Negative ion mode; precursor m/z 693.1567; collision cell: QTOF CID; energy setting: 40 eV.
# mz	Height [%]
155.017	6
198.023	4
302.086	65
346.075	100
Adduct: [2M-H]-
Neutral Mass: 347.0827
Formula: C17H17NO5S
Fragments: 346.075 C17H16NO5S-, 302.086 C16H16NO3S-, 198.023 C8H8NO3S-, 155.017 C7H7O2S-
Smiles: CS(=O)(=O)c1cccc(C(=O)NC(Cc2ccccc2)C(=O)O)c1
Name: (2S)-2-[(3-methanesulfonylphenyl)formamido]-3-phenylpropanoic acid
